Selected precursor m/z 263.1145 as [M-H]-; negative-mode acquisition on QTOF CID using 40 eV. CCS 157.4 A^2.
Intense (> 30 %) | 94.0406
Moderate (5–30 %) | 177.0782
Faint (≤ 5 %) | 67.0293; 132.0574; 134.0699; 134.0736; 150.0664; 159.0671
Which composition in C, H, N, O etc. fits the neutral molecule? C12H16N4O3
Composition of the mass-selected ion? C12H15N4O3-
What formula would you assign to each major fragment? 177.0782 C8H9N4O-; 132.0574 C7H6N3-; 94.0406 C4H4N3-
SMILES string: C1CC1N(CC(C)C(=O)O)C(=O)c1nccnc1N
